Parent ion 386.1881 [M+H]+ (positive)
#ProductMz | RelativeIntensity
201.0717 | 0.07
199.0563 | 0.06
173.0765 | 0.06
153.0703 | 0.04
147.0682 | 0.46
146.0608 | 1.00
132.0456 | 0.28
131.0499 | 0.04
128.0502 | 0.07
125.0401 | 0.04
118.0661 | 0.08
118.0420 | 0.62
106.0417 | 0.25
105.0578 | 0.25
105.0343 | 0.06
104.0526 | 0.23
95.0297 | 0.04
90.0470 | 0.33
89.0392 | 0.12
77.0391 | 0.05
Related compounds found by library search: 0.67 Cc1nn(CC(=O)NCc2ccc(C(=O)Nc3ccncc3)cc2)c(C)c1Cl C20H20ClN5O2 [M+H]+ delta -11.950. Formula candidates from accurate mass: C21H24FN3O3 (+1.7 ppm), C18H25F6NO (-8.3 ppm), C18H26ClF2N5 (-9.5 ppm); 75 CHNOPSFCl formulas within 10 ppm. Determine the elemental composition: C21H24FN3O3. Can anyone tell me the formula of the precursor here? C21H25FN3O3+. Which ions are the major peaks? 147.0682 C9H9NO+, 125.0401 C7H6FO+, 105.0578 C7H7N+, 95.0297 C6H4F+, 77.0391 C6H5+. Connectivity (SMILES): CN1CCN(C(=O)c2ccc(CNC(=O)COc3ccc(F)cc3)cc2)CC1. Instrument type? Bruker timsTOF Pro 2. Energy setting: 60 eV. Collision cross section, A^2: 190.4.
